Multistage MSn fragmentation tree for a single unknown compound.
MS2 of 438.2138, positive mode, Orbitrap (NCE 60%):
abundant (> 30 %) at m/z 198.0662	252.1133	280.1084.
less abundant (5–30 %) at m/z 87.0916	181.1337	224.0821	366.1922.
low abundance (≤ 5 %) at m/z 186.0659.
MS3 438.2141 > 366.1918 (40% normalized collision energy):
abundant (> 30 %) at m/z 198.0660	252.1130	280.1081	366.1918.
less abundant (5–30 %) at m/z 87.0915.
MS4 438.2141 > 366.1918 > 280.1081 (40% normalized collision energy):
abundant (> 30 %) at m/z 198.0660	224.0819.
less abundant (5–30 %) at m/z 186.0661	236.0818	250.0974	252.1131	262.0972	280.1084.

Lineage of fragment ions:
C23H28N5O4+ -(C3H4O2)-> C20H24N5O2+ -(C4H10N2)-> C16H14N3O2+
Adduct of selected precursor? [M+H]+. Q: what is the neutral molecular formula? C23H27N5O4. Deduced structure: CCOC(=O)N1CCN(C(=O)C2CCN(c3ncnc4c3oc3ccccc34)CC2)CC1.
